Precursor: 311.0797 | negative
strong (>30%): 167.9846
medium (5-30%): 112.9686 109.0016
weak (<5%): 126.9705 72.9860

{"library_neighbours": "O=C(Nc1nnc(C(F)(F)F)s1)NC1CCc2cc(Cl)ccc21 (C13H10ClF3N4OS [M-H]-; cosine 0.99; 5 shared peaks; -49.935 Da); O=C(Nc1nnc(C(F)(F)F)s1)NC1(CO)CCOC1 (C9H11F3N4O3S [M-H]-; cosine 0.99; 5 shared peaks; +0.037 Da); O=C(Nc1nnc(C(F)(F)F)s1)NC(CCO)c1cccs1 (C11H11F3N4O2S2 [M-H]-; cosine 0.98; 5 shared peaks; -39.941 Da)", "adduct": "[M-H]-", "formula": "C10H15F3N4O2S", "smiles": "N(C(=O)Nc1nnc(C(F)(F)F)s1)C(C)(C)C(C)(C)O", "instrument": "Bruker timsTOF Pro 2", "collision_energy": "40 eV", "ccs": "165.7"}
